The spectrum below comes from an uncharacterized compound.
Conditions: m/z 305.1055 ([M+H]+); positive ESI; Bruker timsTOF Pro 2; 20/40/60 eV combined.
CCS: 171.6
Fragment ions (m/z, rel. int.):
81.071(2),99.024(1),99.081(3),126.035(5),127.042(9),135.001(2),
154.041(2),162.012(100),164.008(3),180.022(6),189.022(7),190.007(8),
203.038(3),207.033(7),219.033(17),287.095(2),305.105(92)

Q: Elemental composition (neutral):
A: C16H17ClN2O2
Q: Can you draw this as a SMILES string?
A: CC1(CNC(=O)c2ccc3ccc(Cl)cc3n2)CCOC1
